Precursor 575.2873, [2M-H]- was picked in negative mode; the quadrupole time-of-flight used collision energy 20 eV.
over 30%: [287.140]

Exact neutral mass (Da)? 288.1474. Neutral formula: C16H20N2O3.
